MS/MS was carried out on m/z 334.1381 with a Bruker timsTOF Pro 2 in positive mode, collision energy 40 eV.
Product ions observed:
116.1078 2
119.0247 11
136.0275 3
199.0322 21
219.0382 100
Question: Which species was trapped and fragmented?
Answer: [M+H]+
Question: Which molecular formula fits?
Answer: C14H18F3N3O3
Question: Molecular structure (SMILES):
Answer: CCC1COCCN1C(=O)Nc1ccnc(OCC(F)(F)F)c1
